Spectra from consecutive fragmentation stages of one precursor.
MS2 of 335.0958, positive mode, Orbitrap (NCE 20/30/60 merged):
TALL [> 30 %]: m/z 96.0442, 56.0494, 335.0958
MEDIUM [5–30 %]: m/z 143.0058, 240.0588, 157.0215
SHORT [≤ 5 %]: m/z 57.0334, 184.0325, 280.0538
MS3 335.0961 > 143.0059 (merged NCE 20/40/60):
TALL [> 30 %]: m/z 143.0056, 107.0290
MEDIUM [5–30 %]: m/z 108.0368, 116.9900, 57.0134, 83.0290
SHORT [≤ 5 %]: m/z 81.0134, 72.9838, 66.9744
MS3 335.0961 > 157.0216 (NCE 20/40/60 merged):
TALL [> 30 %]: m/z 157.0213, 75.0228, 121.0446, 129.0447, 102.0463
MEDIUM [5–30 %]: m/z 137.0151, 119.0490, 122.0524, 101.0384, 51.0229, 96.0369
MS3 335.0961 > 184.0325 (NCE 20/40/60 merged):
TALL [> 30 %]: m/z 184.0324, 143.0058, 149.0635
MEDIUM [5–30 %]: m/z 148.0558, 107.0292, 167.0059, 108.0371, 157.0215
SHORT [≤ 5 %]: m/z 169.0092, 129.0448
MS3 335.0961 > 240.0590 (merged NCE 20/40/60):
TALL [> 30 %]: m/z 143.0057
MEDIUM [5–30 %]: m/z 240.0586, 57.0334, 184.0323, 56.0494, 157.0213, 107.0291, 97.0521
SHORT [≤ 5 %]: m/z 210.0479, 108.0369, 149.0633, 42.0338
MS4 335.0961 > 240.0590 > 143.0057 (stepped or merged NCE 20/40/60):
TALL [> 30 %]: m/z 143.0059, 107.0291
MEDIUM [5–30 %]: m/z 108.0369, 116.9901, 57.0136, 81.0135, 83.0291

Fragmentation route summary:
C17H17ClFN2O2+ -(C10H12N2O2)-> C7H5ClF+
C17H17ClFN2O2+ -(C9H10N2O2)-> C8H7ClF+
C17H17ClFN2O2+ -(C8H9NO2)-> C9H8ClFN+
C17H17ClFN2O2+ -(C5H5NO)-> C12H12ClFNO+ -(C5H7NO)-> C7H5ClF+
{"adduct": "[M+H]+", "formula": "C17H16ClFN2O2", "smiles": "O=C(CCc1ccc(F)c(Cl)c1)N1CC(Oc2ccncc2)C1"}
